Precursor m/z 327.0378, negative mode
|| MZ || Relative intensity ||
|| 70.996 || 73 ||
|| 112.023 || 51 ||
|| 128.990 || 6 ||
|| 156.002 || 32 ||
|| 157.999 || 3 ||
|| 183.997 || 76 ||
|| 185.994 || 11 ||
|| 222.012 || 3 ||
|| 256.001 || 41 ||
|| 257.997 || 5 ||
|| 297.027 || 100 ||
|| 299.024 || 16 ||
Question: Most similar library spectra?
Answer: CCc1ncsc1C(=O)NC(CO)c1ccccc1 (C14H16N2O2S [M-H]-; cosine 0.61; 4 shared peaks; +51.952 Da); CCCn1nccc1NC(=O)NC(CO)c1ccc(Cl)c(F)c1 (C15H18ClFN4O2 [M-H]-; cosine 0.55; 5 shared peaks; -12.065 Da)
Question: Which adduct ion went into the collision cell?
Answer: [M-H]-
Question: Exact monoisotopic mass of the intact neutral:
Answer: 328.0449
Question: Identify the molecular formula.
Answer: C14H14ClFN2O2S
Question: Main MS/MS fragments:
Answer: 297.027 C13H11ClFN2OS-; 183.997 C8H4ClFNO-; 156.002 C7H4ClFN-
Question: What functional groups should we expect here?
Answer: amide; alcohol; benzene ring; thiazole; aryl fluoride; aryl chloride
Question: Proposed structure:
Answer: Cc1nc(C)c(C(=O)NC(CO)c2ccc(Cl)c(F)c2)s1
Question: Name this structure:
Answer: N-[1-(4-chloro-3-fluorophenyl)-2-hydroxyethyl]-2,4-dimethyl-1,3-thiazole-5-carboxamide
Question: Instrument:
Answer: Bruker timsTOF Pro 2
Question: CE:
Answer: stepped 20/40/60 eV
Question: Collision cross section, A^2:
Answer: 175.6
